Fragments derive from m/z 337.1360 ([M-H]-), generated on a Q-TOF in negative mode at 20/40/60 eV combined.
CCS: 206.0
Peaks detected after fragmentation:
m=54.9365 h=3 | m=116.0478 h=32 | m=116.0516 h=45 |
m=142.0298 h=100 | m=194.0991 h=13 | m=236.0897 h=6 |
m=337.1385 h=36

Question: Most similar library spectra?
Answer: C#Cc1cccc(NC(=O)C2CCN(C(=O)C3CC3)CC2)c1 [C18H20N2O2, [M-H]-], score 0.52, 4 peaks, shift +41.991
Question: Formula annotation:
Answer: C20H19FN2O2
Question: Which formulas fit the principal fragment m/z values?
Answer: 236.0897 C16H11FN-, 194.0991 C11H13FNO-, 142.0298 C9H4NO-
Question: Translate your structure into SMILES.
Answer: C(=O)(Cc1ccc(C#N)cc1)N1CC(C)OC(c2ccc(F)cc2)C1
